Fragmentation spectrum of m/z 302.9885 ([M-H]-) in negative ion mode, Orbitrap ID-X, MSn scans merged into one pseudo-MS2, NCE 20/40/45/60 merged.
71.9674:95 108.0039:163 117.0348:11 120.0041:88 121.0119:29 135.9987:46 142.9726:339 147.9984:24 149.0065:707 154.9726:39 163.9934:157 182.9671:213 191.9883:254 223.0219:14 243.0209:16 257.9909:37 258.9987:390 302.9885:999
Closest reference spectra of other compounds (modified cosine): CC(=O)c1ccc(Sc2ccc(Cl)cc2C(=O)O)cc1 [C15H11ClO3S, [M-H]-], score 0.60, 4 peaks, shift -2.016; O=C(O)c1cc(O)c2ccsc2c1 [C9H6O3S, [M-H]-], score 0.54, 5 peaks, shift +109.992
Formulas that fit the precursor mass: C7H4F4N2O7 (+1.0 ppm), C15H9ClO3S (-1.0 ppm), C13H3ClF2N4O (-1.9 ppm), C9H9F4O3PS (+3.8 ppm), C10H12ClF3OS2 (-4.1 ppm); 36 CHNOPSFCl formulas within 5 ppm
Formula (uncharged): C15H9ClO3S
Which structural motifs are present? benzene ring, aryl chloride
Any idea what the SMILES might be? O=c1oc2ccccc2c(O)c1Sc1ccc(Cl)cc1
